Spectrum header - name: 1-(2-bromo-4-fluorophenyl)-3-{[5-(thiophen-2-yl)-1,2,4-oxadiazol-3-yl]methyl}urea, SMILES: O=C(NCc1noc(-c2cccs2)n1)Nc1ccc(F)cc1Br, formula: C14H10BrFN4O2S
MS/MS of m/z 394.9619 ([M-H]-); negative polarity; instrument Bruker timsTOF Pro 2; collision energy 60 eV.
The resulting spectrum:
HIGH (over 30%): 78.919 [Br-] / 82.997 [C4H3S-] / 150.997 [C6H3N2OS-] | MID (5 to 30%): 107.991 | LOW (up to 5%): 108.025 [C6H3FN-] / 108.027 / 150.003
